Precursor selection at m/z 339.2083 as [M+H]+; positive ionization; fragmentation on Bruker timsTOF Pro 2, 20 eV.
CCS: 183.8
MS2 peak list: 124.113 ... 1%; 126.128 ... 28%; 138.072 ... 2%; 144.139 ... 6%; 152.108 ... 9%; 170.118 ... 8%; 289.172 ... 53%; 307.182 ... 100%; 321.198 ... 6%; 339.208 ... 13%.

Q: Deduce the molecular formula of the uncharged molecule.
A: C18H27FN2O3
Q: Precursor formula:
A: C18H28FN2O3+
Q: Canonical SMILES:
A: CC1(C)CN(C(=O)NCC(OC)c2ccc(F)cc2)CC(C)(C)O1
